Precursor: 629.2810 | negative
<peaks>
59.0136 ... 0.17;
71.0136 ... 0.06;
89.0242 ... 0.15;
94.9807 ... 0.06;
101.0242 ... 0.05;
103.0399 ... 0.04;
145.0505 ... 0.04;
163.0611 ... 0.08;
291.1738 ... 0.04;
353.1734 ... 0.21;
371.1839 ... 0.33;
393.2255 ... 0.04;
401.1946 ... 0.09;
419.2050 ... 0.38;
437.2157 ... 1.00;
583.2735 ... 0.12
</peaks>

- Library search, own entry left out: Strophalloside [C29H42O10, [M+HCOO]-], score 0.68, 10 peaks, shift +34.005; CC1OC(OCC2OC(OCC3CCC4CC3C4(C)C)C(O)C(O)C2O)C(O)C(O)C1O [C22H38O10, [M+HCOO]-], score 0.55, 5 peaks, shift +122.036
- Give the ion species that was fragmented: [M+HCOO]-
- Candidate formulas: C29H44O12 (-0.8 ppm), C19H46Cl2N8O8 (+2.1 ppm), C37H36F4N2 (+2.3 ppm), C26H45FO13 (-2.8 ppm); 223 CHNOPSFCl formulas within 5 ppm
- Top-ranked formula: C29H44O12
- Natural-product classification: Terpenoids > Steroids
- What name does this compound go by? ouabain
- Which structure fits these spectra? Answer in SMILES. CC1OC(OC2CC(O)C3(CO)C4C(O)CC5(C)C(C6=CC(=O)OC6)CCC5(O)C4CCC3(O)C2)C(O)C(O)C1O
- Predominant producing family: Apocynaceae
- Which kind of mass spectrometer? Orbitrap ID-X
- Energy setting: NCE 30%
